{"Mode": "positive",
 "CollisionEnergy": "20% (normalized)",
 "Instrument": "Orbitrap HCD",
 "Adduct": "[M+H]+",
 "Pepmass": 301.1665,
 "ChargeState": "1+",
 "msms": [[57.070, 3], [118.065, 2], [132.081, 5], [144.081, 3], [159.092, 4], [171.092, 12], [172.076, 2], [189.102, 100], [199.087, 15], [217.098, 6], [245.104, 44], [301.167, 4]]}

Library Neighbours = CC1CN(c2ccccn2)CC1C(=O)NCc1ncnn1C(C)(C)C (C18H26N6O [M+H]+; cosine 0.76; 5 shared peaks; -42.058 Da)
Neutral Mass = 300.1586
Formula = C16H20N4O2
Fragments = 245.104 C12H13N4O2+, 132.081 C9H10N+
Smiles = CC(C)(C)n1cc(C(=O)N2CC(CO)c3ccccc32)nn1
